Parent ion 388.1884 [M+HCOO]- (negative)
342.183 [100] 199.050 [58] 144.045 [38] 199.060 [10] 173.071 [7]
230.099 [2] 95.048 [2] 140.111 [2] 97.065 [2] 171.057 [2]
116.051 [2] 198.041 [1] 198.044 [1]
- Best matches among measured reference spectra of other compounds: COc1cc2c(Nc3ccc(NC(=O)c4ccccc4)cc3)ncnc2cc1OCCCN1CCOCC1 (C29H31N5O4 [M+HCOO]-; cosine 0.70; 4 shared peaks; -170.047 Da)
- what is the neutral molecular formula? C19H25N3O3
- MS2 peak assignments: 342.183 C19H24N3O3-; 199.050 C11H7N2O2-; 173.071 C10H9N2O-; 144.045 C9H6NO-
- What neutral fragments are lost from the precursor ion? CH2O2 (formic acid from the adduct) to 342.183
- Enter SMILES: O=c1cc(CNC(=O)N(C)CC2CCCCC2O)c2ccccc2[nH]1
- Instrument: Bruker timsTOF Pro 2
- Collision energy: stepped 20/40/60 eV
- Collision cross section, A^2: 193.3
